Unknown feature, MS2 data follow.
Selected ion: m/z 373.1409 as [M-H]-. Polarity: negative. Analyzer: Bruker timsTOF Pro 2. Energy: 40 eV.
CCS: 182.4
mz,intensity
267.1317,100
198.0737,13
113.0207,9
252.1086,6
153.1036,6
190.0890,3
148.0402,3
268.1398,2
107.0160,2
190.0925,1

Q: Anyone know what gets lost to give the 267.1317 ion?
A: C3H6O2S
Q: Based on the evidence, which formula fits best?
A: C17H24F2N2O3S
Q: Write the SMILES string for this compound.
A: CCCS(=O)(=O)N1CCCC(C(=O)NC(C)c2ccc(F)c(F)c2)C1
